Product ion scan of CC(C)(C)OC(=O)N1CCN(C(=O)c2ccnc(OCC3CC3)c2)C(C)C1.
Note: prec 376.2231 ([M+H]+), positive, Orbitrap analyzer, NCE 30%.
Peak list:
over 30%: m/z 222.1238	266.1135
5 to 30%: m/z 55.0541	165.0657	320.1606
up to 5%: m/z 179.0823	205.0971	276.1709	376.2242
